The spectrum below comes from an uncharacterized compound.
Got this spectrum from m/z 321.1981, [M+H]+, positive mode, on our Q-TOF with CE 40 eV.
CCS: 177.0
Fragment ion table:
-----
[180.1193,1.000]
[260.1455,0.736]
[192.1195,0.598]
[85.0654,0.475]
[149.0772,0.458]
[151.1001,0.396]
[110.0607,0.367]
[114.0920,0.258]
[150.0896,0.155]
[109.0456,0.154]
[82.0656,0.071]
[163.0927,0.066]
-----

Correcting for [M+H]+, the parent compound comes out at 321.1981 - 1.0073 = 320.1908 Da.
Candidates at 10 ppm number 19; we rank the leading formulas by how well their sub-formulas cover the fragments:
C18H25FN2O2 +2.6 ppm, 97%
C11H22F2N8O +7.4 ppm, 86%
C13H28N4O3S +8.2 ppm, 82%
Top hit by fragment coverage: C18H25FN2O2 [+2.6 ppm, RDBE 7]
Fragment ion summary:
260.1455 C16H19FNO+, loss of C2H7NO
192.1195 C12H15FN+, loss of C6H11NO2
180.1193 C11H15FN+, loss of C7H11NO2
149.0772 C10H10F+, loss of C8H16N2O2
85.0654 C5H9O+, loss of C13H17FN2O
Fragment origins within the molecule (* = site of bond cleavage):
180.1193 *N1CCC(Cc2ccc(F)cc2)C1
Confirmed: COC1(C(=O)N2CCC(Cc3ccc(F)cc3)C2)CCNCC1 (C18H25FN2O2).
Record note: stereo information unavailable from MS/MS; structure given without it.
